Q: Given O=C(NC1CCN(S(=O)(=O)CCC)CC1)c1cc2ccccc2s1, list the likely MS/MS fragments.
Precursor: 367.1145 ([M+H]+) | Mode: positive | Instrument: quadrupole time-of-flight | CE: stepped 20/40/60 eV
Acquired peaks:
# + (0-5%)
84.081 [C5H10N+], 136.043 [C4H10NO2S+], 190.090 [C8H16NO2S+]
# ++ (5-30%)
89.039, 133.011 [C8H5S+], 367.115 [C17H23N2O3S2+]
# +++ (30-100%)
161.006 [C9H5OS+]
